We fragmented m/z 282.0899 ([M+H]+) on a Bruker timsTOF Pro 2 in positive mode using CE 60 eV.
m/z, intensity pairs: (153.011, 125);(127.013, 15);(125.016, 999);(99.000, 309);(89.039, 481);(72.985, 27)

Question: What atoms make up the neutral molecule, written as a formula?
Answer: C14H16ClNO3
Question: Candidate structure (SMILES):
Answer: Cc1cccc(C(=O)N(CC(=O)O)CC2CC2)c1Cl
